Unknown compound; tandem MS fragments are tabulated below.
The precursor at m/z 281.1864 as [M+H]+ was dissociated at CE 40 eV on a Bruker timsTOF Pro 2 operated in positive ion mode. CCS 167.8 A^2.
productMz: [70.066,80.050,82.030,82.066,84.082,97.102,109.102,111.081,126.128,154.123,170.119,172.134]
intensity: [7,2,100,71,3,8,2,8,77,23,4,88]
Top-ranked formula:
C15H24N2O3
What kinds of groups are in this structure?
carboxylic acid; tertiary amine; piperidine
Structure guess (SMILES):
C(=O)(O)C(C)(C)C1CCN(Cc2conc2CC)CC1
